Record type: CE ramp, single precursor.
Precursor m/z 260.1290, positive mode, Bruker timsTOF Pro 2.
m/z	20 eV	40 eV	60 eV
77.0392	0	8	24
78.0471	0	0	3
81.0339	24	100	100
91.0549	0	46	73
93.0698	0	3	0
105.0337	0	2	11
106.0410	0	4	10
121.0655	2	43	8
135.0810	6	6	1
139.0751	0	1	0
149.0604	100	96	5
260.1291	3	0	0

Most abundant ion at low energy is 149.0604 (C9H9O2+); at high energy it is 81.0339 (C5H5O+).
{"adduct": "[M+H]+", "formula": "C15H17NO3", "smiles": "COc1cc(C(=O)N(C)Cc2ccco2)ccc1C"}
